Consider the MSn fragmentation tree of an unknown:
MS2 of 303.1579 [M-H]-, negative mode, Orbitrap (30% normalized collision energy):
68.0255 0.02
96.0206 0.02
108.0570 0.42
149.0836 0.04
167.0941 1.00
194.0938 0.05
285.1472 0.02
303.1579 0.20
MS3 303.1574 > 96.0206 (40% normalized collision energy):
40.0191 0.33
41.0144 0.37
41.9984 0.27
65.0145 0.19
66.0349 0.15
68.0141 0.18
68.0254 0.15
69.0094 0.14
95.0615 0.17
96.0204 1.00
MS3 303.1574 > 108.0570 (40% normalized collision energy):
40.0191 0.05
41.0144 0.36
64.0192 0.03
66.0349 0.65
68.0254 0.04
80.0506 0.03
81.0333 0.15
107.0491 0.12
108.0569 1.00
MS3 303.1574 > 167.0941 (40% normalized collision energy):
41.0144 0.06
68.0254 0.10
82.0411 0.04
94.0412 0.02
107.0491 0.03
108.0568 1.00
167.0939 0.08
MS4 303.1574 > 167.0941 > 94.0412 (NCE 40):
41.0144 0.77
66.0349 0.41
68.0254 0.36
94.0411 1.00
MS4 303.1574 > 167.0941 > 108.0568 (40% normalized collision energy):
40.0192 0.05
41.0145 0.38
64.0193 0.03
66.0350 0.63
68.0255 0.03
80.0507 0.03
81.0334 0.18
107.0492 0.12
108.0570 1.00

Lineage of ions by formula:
C14H19N6O2- -(C11H17N3O)-> C3H2N3O-
C14H19N6O2- -(C9H13N3O2)-> C5H6N3-
C14H19N6O2- -(C7H8N2O)-> C7H11N4O- -(C3H7NO)-> C4H4N3-
C14H19N6O2- -(C7H8N2O)-> C7H11N4O- -(C2H5NO)-> C5H6N3-
Q: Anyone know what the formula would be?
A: C14H20N6O2
Q: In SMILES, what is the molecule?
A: Cc1cc(C)n(CC(=O)NCC2CCC(c3ncn[nH]3)O2)n1
